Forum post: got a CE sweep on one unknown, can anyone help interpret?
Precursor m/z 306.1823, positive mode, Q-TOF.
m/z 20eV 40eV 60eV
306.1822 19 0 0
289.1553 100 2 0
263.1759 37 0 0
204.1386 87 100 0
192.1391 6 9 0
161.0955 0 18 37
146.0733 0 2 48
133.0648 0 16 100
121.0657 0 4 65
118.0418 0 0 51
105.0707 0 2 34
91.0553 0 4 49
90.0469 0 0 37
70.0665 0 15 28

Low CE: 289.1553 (C16H21N2O3+) most intense. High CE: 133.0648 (C9H9O+) most intense.
Ion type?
[M+H]+
Determine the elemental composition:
C16H23N3O3
Give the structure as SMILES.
O=C(N)NC(=O)CCN1CCC(c2cccc(OC)c2)CC1
